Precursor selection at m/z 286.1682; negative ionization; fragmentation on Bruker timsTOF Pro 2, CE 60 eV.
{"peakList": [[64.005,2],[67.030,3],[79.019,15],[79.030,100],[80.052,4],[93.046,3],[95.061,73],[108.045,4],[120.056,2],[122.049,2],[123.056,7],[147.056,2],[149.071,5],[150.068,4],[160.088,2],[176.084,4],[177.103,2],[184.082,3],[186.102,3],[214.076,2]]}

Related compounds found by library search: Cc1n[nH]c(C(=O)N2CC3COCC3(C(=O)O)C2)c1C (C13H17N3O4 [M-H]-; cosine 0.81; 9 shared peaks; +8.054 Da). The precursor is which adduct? [M-H]-. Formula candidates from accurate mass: C12H22FN5O2 (-1.0 ppm), C13H26N3O2P (-2.7 ppm), C15H21N5O (+3.0 ppm), C14H25NO5 (+7.7 ppm), C12H25N5OS (-8.7 ppm); 10 CHNOPSFCl formulas within 10 ppm. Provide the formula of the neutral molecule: C15H21N5O. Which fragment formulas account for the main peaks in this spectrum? 176.084 C9H10N3O-, 150.068 C7H8N3O-, 149.071 C8H9N2O-, 123.056 C6H7N2O-, 108.045 C6H6NO-, 95.061 C5H7N2-, 79.030 C4H3N2-, 79.019 C5H3O-. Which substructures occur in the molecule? amide; piperidine; pyrazole. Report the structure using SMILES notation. Cc1[nH]nc(C(=O)N2CCCCC2c2ccnn2C)c1C.
